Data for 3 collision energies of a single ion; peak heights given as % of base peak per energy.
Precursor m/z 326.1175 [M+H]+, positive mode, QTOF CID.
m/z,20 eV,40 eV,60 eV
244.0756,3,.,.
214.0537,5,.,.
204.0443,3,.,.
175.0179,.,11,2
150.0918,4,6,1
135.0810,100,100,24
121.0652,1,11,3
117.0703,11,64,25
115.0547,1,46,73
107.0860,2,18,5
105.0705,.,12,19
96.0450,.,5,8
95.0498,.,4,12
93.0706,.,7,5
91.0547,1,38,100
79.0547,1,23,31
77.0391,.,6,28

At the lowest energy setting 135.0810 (C9H11O+) is the base peak; at the highest, 91.0547 (C7H7+) is.
{"fragments": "135.0810 C9H11O+; 121.0652 C8H9O+; 117.0703 C9H9+; 115.0547 C9H7+; 107.0860 C8H11+; 105.0705 C8H9+; 95.0498 C6H7O+; 91.0547 C7H7+", "formula": "C14H19N3O4S", "smiles": "Cc1cc(CNS(=O)(=O)N2CCCC2c2ccc(C)o2)on1"}
